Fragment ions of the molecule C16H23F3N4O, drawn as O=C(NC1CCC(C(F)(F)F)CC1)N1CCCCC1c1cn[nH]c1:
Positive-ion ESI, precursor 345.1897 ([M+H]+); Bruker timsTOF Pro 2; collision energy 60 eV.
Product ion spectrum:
below 5%: 109.0451 [C7H6F+] / 135.0919 [C8H11N2+] / 131.0668 [C7H9F2+]
5-30%: 81.0448 [C4H5N2+] / 80.0495 [C5H6N+] / 107.0600 [C6H7N2+] / 111.0611
above 30% of base peak: 84.0809 [C5H10N+]
